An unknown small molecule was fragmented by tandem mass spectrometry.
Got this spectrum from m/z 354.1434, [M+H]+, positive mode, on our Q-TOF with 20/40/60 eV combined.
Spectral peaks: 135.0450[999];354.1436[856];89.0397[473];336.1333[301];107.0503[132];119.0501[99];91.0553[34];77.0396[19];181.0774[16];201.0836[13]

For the [M+H]+ case the neutral comes to 354.1434 - 1.0073 = 353.1361 Da.
Candidate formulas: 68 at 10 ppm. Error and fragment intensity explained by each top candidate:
C12H16FN9O3 +0.3 ppm, 100%
C17H18F3N3O2 +2.9 ppm, 100%
C15H15N9O2 +3.5 ppm, 100%
Fragments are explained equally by C17H18F3N3O2 and C15H15N9O2; identified formula C17H18F3N3O2 (+2.9 ppm, RDBE 9).
Which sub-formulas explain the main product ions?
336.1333 C17H17F3N3O+, loss of water (H2O)
135.0450 C8H7O2+, loss of C9H12F3N3
ID: O=C(c1cccc(CO)c1)N1CCCC(c2ncc(C(F)(F)F)[nH]2)C1  FORMULA: C17H18F3N3O2
